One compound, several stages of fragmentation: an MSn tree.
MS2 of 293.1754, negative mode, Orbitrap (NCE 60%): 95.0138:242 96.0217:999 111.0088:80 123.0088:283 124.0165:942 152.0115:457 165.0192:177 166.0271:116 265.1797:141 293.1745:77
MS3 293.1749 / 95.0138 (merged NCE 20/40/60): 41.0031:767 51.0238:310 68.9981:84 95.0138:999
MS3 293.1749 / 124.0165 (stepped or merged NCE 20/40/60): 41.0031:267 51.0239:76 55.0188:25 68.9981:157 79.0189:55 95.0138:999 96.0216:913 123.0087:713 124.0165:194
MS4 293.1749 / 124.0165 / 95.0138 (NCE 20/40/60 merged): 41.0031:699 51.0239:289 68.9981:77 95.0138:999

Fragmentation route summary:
C17H25O4-, minus C12H22O2 gives C5H3O2-
C17H25O4-, minus C11H21O gives C6H4O3-, minus CHO gives C5H3O2-
ADDUCT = [M-H]-
FORMULA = C17H26O4
CLASS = Organic oxygen compounds > Organooxygen compounds > Carbonyl compounds
NP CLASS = Polyketides > Aromatic polyketides > Benzoquinones
SMILES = CCCCCCCCCCCC1=C(O)C(=O)C=C(O)C1=O
NAME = Embelin
REPORTED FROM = Embelia ribes, Ardisia paniculata and others
